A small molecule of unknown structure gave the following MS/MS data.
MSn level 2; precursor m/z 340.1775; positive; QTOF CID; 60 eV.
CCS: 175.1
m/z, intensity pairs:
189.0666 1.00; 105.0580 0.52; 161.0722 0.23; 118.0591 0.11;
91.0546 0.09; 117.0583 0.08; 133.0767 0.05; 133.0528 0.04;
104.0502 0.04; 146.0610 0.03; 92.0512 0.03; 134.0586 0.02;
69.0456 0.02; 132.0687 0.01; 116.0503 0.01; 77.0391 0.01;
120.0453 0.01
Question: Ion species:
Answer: [M+H]+
Question: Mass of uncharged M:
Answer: 339.1695
Question: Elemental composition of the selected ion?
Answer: C18H22N5O2+
Question: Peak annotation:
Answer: 189.0666 C10H9N2O2+, 161.0722 C9H9N2O+, 105.0580 C7H7N+
Question: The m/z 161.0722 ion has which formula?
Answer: C9H9N2O+
Question: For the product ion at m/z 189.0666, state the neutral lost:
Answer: C8H13N3
Question: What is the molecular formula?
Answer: C18H21N5O2
Question: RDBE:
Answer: 11
Question: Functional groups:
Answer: amide; urea; benzene ring; imidazole
Question: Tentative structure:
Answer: C1CCC(NC(=O)c2ccc(N3CCNC3=O)cc2)C1n1ccnc1
